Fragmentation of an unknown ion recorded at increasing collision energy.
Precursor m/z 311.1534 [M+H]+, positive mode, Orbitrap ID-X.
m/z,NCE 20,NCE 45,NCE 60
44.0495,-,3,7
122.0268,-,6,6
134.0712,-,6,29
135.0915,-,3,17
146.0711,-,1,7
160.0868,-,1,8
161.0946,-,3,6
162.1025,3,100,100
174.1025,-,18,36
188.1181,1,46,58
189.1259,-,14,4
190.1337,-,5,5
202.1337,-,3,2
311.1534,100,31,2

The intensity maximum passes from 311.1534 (C14H23N4O2S+) at low energy to 162.1025 (C9H12N3+) at high energy.
Fragments: 189.1259 C11H15N3+, 188.1181 C11H14N3+, 174.1025 C10H12N3+, 162.1025 C9H12N3+, 135.0915 C8H11N2+, 134.0712 C7H8N3+
Formula: C14H22N4O2S
Smiles: C(C1CN(c2ncnc3c2CCCC3)C1)N(C)S(C)(=O)=O
